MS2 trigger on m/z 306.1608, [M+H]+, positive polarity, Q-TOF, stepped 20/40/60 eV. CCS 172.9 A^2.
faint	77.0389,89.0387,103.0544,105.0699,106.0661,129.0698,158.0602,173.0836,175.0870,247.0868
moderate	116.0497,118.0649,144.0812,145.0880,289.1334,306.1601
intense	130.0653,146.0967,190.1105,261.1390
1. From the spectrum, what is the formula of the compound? C19H19N3O
2. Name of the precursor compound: 1-[(3-cyanophenyl)methyl]-2-methyl-1,2,3,4-tetrahydroquinoline-4-carboxamide
3. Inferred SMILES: C(c1cccc(C#N)c1)N1c2ccccc2C(C(N)=O)CC1C
